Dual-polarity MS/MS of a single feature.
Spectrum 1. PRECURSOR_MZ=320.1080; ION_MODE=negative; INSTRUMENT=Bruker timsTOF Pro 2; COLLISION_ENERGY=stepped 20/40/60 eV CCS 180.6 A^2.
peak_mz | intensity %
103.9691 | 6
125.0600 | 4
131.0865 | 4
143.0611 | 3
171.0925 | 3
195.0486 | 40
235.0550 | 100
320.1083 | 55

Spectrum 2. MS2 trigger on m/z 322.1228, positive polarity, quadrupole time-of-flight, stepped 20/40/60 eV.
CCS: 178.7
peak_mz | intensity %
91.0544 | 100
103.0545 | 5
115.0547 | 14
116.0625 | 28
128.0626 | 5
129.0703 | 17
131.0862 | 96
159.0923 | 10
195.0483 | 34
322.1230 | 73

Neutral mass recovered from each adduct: 321.1153 from 320.1080 as [M-H]-; 321.1155 from 322.1228 as [M+H]+.
FORMULA	C15H19N3O3S
FRAGMENTS	from the [M-H]- precursor, 195.0486 C10H11O2S-, 131.0865 C10H11-
SMILES	c12ccc(S(=O)(=O)Nc3nnc(C(C)C)o3)cc1CCCC2
NAME	N-[5-(propan-2-yl)-1,3,4-oxadiazol-2-yl]-5,6,7,8-tetrahydronaphthalene-2-sulfonamide
